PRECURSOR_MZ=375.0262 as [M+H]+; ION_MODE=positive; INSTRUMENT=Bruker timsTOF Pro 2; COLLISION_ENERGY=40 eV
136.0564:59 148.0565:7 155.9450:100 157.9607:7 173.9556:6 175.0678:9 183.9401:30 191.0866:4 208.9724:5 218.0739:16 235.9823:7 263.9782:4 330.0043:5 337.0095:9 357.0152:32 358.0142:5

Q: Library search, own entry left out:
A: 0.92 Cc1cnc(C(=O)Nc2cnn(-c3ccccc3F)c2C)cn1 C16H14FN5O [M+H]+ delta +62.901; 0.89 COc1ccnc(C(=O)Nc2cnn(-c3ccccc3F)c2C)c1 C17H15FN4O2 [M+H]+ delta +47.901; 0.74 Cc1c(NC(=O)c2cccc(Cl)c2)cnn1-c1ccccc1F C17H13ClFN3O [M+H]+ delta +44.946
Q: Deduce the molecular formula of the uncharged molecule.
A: C16H12BrFN4O
Q: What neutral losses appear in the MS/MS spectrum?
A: H2O (water) to 357.0152
Q: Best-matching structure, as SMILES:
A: n1cc(Br)ccc1C(=O)Nc1cnn(-c2ccccc2F)c1C
